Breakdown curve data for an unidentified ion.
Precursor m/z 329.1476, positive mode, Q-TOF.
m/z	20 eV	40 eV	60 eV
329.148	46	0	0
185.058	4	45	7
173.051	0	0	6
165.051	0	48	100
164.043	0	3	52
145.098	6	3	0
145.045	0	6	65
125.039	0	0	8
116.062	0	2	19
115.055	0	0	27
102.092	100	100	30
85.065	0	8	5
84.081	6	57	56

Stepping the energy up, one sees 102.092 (C5H12NO+) lose its lead to 165.051 (C10H7F2+).
Adduct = [M+H]+
Formula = C16H19F3N2O2
Smiles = O=C(NC1(C(F)(F)F)CCc2ccccc21)N1CCCC1CO
